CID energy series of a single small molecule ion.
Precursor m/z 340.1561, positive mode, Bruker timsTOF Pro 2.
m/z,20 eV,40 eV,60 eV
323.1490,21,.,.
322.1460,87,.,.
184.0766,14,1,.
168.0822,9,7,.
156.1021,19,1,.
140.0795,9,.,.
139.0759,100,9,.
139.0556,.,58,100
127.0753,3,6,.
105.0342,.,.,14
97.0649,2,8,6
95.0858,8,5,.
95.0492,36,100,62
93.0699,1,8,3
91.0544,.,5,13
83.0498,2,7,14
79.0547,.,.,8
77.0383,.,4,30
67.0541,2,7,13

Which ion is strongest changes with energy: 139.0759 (C8H11O2+) at the low end, 139.0556 (C8H8FO+) at the high end.
ADDUCT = [M+H]+
FRAGMENTS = 322.1460 C17H21FNO4+; 184.0766 C9H11FNO2+; 156.1021 C8H14NO2+; 139.0759 C8H11O2+; 139.0556 C8H8FO+; 95.0492 C6H7O+; 91.0544 C7H7+; 83.0498 C5H7O+
FORMULA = C17H22FNO5
SMILES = COc1ccc(CC(=O)NCC(C(=O)O)C2CCOCC2)cc1F
NAME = 3-[2-(3-fluoro-4-methoxyphenyl)acetamido]-2-(oxan-4-yl)propanoic acid
